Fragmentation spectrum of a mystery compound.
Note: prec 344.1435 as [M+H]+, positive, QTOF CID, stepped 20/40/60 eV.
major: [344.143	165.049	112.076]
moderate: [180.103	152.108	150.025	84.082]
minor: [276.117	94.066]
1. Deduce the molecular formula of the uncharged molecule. C18H21N3O2S
2. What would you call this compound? 1-cyclopropanecarbonyl-N-(3-methyl-2,3-dihydro-1,3-benzothiazol-2-ylidene)piperidine-4-carboxamide
3. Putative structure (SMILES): Cn1c(=NC(=O)C2CCN(C(=O)C3CC3)CC2)sc2ccccc21
